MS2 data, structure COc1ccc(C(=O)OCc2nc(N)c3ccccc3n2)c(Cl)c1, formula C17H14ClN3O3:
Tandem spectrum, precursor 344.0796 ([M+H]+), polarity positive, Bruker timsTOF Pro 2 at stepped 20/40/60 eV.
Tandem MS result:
ions = [(77.039, 6), (111.000, 6), (125.987, 12), (141.010, 2), (169.006, 100), (344.080, 10)]
CCS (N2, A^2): 178.7
